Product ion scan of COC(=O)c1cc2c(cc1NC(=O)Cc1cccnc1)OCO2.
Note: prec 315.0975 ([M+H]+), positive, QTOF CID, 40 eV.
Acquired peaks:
92.0502:48[C6H6N+] 120.0453:45[C7H6NO+] 136.0403:20[C7H6NO2+] 163.0270:4 164.0352:100[C8H6NO3+] 176.0350:4[C9H6NO3+] 190.0141:8[C9H4NO4+] 195.0539:3 197.0712:2[C12H9N2O+] 235.0512:2[C14H7N2O2+] 255.0769:5[C14H11N2O3+] 265.0619:9[C15H9N2O3+] 283.0719:36[C15H11N2O4+]
Collision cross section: 179.8
